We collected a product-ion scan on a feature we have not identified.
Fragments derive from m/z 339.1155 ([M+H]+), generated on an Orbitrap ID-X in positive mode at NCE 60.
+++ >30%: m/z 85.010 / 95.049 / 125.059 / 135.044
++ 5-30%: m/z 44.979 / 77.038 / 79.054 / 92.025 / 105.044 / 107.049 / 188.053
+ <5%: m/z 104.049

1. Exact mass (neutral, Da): 338.1089
2. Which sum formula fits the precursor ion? C19H19N2O2S+
3. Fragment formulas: 188.053 C11H10NS+; 135.044 C8H7O2+; 107.049 C7H7O+; 95.049 C6H7O+; 92.025 C6H4O+
4. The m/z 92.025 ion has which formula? C6H4O+
5. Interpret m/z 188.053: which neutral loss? C8H9NO2
6. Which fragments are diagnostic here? 135.044 = methylenedioxybenzyl or methoxybenzoyl; 77.038 = phenyl
7. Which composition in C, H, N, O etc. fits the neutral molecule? C19H18N2O2S
8. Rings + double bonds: 12
9. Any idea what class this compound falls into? Benzenoids / Benzene and substituted derivatives
10. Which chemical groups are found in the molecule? amide; methoxy; benzene ring; thiazole
11. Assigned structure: COc1cccc(C(=O)NCCc2csc(-c3ccccc3)n2)c1
12. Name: 3-methoxy-N-[2-(2-phenyl-1,3-thiazol-4-yl)ethyl]benzamide
